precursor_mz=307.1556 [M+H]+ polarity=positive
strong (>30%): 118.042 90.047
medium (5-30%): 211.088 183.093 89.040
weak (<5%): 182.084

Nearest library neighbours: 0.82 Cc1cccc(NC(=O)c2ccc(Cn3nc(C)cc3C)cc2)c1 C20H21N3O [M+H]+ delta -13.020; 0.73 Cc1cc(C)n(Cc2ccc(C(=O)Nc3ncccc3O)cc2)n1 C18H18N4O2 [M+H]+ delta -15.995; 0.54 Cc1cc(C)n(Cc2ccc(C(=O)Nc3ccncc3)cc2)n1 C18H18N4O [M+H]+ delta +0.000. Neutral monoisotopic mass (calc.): 306.1481. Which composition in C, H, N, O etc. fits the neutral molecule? C18H18N4O. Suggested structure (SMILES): Cc1cc(C)n(Cc2ccc(C(=O)Nc3cccnc3)cc2)n1. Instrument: Bruker timsTOF Pro 2. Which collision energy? 40 eV. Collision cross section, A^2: 176.7.
